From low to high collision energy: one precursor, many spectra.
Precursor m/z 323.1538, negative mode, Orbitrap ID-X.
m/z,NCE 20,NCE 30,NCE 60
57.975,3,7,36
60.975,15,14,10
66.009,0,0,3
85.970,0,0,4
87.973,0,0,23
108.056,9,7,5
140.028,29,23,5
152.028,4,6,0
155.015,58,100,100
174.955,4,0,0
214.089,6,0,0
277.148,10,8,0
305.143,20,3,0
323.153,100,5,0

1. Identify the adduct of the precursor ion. [M-H]-
2. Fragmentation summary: 305.143 C15H21N4OS-; 140.028 C5H6N3S-; 60.975 CHOS-
3. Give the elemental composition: C15H24N4O2S
4. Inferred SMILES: CC1CCCC(NC(=O)C[S+]([O-])c2n[nH]c(C3CC3)n2)C1C
